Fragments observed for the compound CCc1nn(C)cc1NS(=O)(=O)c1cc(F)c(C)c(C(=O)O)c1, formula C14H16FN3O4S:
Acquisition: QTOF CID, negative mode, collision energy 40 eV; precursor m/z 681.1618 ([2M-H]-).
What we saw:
296.0878 100 C13H15FN3O2S-
188.0510 58
173.0078 64 C7H6FO2S-
63.9626 2 O2S-
CCS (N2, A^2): 240.2
